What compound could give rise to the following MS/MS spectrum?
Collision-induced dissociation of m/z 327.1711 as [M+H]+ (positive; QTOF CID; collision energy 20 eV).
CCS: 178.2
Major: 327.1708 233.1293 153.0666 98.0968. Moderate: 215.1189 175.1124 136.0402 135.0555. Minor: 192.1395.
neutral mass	326.1630
formula	C19H22N2O3
groups	amide, benzene ring, pyridine
name	6-methyl-4-oxo-N-(2-phenoxycyclohexyl)-1,4-dihydropyridine-3-carboxamide
smiles	c1c(C)[nH]cc(C(=O)NC2CCCCC2Oc2ccccc2)c1=O
